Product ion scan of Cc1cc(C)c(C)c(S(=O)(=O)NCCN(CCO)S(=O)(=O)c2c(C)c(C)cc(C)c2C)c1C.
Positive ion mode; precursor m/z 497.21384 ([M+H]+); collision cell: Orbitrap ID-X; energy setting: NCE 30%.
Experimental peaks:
mz,intensity
74.06002,100
149.03807,63
283.14801,57
151.11191,51
133.10135,42
181.06845,40
56.04950,16
240.10556,14
